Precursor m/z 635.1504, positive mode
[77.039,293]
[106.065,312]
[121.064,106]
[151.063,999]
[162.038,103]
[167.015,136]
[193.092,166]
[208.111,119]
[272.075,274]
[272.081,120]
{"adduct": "[2M+H]+", "formula": "C16H15NO4S", "diagnostic_ions": "77.039 = phenyl", "groups": "carboxylic acid, aniline nitrogen, sulfonamide, benzene ring", "smiles": "C=Cc1ccc(S(=O)(=O)Nc2cccc(CC(=O)O)c2)cc1", "instrument": "Bruker timsTOF Pro 2", "collision_energy": "60 eV", "ccs": "233.6"}
